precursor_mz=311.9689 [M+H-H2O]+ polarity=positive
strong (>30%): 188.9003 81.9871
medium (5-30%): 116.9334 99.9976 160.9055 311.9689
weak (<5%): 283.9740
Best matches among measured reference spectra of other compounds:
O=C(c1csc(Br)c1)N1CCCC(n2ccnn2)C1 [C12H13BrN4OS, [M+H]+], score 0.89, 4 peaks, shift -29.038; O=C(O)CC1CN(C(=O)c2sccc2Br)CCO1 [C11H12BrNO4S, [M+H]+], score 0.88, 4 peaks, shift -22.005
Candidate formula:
C12H12BrNO3S
Which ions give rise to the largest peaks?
283.9740 C11H11BrNOS+; 188.9003 C5H2BrOS+; 160.9055 C4H2BrS+; 81.9871 C4H2S+
Please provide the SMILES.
CC(O)(CNC(=O)c1cc(Br)cs1)c1ccco1
MS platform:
Orbitrap ID-X, MSn scans merged into one pseudo-MS2
Collision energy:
stepped or merged NCE 20/30/40/60
